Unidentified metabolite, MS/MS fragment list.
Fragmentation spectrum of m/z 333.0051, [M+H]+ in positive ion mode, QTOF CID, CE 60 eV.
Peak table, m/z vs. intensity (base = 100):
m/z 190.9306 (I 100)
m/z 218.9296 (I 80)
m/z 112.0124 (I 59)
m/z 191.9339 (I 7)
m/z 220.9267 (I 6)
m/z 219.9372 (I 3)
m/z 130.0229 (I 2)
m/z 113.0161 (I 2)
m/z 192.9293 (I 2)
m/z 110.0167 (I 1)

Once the [M+H]+ adduct is accounted for, M = 333.0051 - 1.0073 = 331.9978 Da.
The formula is C12H11BrF2N2O2 (+1.9 ppm, RDBE 7).
The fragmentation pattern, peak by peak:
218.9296 C9H2BrNO+, loss of C3H10F2NO
190.9306 C6H2BrF2+, loss of C6H10N2O2
112.0124 C6H2F2+, loss of C6H10BrN2O2
Portions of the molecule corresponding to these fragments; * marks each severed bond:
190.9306 *c1cc(F)cc(Br)c1F
112.0124 *c1cc(F)cc(*)c1F
Identified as CC1(C(N)=O)CN(C(=O)c2cc(F)cc(Br)c2F)C1 (molecular formula C12H11BrF2N2O2).
